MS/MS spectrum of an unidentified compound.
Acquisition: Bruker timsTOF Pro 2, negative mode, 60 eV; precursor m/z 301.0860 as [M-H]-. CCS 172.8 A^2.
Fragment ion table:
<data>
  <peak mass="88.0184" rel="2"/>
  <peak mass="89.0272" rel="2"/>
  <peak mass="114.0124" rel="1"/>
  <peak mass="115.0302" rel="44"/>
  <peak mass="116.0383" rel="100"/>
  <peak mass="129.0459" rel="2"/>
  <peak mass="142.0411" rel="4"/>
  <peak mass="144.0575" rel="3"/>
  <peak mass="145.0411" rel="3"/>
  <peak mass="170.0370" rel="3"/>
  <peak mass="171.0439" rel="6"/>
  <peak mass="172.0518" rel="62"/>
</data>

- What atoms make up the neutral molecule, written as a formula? C15H15ClN4O
- SMILES: CN(Cc1cc(Cl)cn1C)C(=O)c1ccc2[nH]cnc2c1
